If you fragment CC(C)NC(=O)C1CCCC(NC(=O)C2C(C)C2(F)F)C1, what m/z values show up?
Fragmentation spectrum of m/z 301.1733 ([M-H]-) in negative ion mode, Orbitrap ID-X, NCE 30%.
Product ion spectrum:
(41.998 0.039) [CNO-] (51.023 0.022) [C4H3-]
(94.029 0.105) [C5H4NO-] (113.028 0.024)
(124.076 1.000) [C7H10NO-] (148.113 0.065) [C10H14N-]
(176.107 0.160) [C11H14NO-] (194.118 0.034) [C11H16NO2-]
(233.165 0.060) [C14H21N2O-] (253.172 0.033) [C14H22FN2O-]
(261.160 0.124) [C15H21N2O2-]
